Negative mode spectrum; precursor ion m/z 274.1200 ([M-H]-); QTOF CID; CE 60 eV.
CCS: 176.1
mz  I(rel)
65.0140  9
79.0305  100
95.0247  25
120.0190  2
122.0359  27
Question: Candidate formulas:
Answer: C14H17N3O3 (+1.0 ppm), C8H18N7O2P (+4.8 ppm), C13H22ClNO3 (-5.6 ppm); 17 CHNOPSFCl formulas within 10 ppm
Question: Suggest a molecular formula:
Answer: C14H17N3O3
Question: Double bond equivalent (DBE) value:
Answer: 8
Question: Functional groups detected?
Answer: carboxylic acid; amide
Question: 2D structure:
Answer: C=CCC1(NC(=O)c2cnc(C(=O)O)cn2)CCCC1
Question: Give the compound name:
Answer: 5-{[1-(prop-2-en-1-yl)cyclopentyl]carbamoyl}pyrazine-2-carboxylic acid
